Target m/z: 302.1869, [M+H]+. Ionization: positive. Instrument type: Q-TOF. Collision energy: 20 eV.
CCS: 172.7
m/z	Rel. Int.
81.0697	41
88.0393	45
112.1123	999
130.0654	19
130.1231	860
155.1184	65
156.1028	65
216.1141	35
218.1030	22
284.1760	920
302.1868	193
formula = C17H23N3O2
groups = alcohol; nitrile; urea; benzene ring
smiles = CC(NC(=O)N(C)CC1CCCC1O)c1cccc(C#N)c1
